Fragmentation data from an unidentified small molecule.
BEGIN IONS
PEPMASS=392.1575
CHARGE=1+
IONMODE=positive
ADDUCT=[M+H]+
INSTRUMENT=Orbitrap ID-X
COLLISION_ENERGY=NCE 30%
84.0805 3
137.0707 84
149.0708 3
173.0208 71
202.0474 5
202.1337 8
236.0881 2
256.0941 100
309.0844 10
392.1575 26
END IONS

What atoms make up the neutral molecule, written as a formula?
C20H20F3N3O2
Does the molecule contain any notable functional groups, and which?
amide, benzene ring, piperidine, trifluoromethyl
Structure, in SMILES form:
O=C(c1cccc(C(F)(F)F)c1)N1CCC(n2nc(C3CC3)ccc2=O)CC1
